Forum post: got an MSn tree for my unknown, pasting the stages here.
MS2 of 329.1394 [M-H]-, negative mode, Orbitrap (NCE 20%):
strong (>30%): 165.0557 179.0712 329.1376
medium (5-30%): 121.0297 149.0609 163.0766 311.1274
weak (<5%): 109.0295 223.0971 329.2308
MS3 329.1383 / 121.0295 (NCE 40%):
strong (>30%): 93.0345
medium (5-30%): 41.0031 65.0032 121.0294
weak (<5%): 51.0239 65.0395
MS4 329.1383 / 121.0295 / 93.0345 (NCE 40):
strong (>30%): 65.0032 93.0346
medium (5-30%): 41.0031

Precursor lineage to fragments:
C19H21O5-, minus C12H16O3 gives C7H5O2-, minus CO gives C6H5O-
Write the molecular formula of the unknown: C19H22O5. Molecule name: (5S)-7-(3,4-dihydroxyphenyl)-5-hydroxy-1-(4-hydroxyphenyl)heptan-3-one. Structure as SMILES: O=C(CCc1ccc(O)cc1)CC(O)CCc1ccc(O)c(O)c1.
